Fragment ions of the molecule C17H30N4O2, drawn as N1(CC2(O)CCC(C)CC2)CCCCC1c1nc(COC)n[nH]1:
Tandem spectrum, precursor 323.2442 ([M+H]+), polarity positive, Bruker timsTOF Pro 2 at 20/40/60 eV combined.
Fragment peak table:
67.0548/7% [C5H7+]; 81.0702/4% [C6H9+]; 82.0403/5% [C3H4N3+]; 84.0812/29% [C5H10N+]; 109.1016/14% [C8H13+]; 114.0667/6% [C4H8N3O+]; 133.0640/4%; 148.0875/13% [C8H10N3+];
150.1281/9% [C10H16N+]; 180.1138/4% [C9H14N3O+]; 192.1753/63% [C13H22N+]; 197.1401/4% [C9H17N4O+]; 210.1860/49% [C13H24NO+]; 273.2079/5% [C16H25N4+]; 305.2343/77% [C17H29N4O+]; 323.2451/100% [C17H31N4O2+]
